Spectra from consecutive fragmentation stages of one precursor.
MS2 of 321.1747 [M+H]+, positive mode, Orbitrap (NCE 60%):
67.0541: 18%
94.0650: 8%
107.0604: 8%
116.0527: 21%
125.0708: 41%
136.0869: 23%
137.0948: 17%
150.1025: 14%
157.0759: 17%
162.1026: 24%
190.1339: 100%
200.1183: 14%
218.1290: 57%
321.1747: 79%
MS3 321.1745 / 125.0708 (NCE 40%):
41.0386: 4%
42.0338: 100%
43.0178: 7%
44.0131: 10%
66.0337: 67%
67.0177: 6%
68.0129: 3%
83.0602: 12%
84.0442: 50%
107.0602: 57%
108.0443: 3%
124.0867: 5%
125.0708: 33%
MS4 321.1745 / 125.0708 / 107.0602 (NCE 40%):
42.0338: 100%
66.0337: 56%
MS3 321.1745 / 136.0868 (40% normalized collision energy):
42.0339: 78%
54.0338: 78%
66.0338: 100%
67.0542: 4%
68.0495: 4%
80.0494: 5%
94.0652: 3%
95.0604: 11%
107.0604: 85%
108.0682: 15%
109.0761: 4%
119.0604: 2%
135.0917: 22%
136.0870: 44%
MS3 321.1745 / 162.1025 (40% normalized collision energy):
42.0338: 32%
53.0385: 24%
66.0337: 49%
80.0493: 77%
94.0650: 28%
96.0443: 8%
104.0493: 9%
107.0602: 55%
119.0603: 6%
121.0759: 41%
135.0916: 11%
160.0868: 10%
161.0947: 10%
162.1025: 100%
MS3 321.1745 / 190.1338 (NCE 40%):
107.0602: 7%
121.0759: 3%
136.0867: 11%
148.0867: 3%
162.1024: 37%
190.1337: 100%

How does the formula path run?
C16H25N4OS+, minus C10H16N2S gives C6H9N2O+, minus H2O gives C6H7N2+
C16H25N4OS+, minus C9H15NOS gives C7H10N3+
C16H25N4OS+, minus C7H13NOS gives C9H12N3+
C16H25N4OS+, minus C5H9NOS gives C11H16N3+
MolecularFormula: C16H24N4OS. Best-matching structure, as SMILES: Cc1cc(N2CCCC(C(=O)N3CCSCC3)C2)nc(C)n1.
